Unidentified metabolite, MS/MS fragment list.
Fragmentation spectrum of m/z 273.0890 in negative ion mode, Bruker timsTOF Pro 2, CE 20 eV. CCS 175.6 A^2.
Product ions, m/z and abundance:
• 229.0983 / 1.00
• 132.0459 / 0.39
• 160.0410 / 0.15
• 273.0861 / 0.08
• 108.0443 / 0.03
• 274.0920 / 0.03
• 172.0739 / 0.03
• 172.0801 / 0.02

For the [M-H]- case the neutral comes to 273.0890 + 1.0073 = 274.0963 Da.
Entry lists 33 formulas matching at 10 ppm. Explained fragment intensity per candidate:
C7H20ClN4O3P +0.4 ppm, 95%
C14H14N2O4 +3.4 ppm, 97%
C8H15N6O3P +7.1 ppm, 97%
Equal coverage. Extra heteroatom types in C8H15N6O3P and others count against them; C14H14N2O4 stands (+3.4 ppm, RDBE 9).
Given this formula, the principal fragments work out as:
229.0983 C13H13N2O2-, loss of carbon dioxide (CO2)
160.0410 C9H6NO2-, loss of C5H7NO2
132.0459 C8H6NO-, loss of C6H7NO3
108.0443 C6H6NO-, loss of C8H7NO3
Here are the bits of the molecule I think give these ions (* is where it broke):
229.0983 *C1CCCN1C(=O)c1cc2nc(C)ccc2o1
160.0410 *C(=O)c1cc2nc(C)ccc2o1
132.0459 *c1cc2nc(C)ccc2o1
Our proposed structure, Cc1ccc2oc(C(=O)N3CCCC3C(=O)O)cc2n1, matches the formula C14H14N2O4.
Configuration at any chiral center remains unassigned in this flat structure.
